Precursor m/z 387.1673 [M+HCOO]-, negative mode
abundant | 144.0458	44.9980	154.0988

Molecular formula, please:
C18H22N4O3
Which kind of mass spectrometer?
Orbitrap ID-X
Energy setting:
NCE 60%
